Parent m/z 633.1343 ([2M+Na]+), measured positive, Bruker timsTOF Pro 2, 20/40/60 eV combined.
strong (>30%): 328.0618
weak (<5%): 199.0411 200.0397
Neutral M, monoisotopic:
305.0722
Which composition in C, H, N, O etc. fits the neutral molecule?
C15H15NO4S
Which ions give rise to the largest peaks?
328.0618 C15H15NNaO4S+
Which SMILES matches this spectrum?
Cc1c(C(=O)NC2(C(=O)O)CCSC2)oc2ccccc12
Give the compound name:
3-(3-methyl-1-benzofuran-2-amido)thiolane-3-carboxylic acid
